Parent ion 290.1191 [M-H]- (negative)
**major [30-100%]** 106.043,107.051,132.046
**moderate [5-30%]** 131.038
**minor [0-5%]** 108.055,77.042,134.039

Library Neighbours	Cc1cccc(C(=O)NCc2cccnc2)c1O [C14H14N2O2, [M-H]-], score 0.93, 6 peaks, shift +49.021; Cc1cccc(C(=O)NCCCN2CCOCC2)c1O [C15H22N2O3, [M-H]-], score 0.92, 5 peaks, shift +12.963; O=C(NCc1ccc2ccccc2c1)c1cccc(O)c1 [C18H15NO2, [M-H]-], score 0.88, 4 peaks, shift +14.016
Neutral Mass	291.1259
Candidate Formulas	C12H17N7S (-0.8 ppm), C19H17NO2 (+1.5 ppm), C11H18F5NO2 (+2.1 ppm), C16H18FNO3 (-2.4 ppm), C12H22NO5P (+9.7 ppm); 24 CHNOPSFCl formulas within 10 ppm
Formula	C19H17NO2
Rdbe	12
Smiles	O=C(NCc1ccc2ccccc2c1)c1ccc(C)c(O)c1
Instrument	Bruker timsTOF Pro 2
Collision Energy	60 eV
Ccs	181.8
